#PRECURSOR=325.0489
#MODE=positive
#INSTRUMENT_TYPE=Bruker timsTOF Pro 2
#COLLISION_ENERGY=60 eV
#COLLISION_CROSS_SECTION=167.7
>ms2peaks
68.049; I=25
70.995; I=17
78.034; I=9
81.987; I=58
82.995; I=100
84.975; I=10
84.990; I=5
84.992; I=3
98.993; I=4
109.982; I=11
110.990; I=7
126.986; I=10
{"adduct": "[M+H]+", "formula": "C11H14F2N2O3S2", "groups": "amide; sulfonamide; thiophene", "smiles": "CNS(=O)(=O)c1csc(C(=O)N(CC(F)F)C2CC2)c1"}
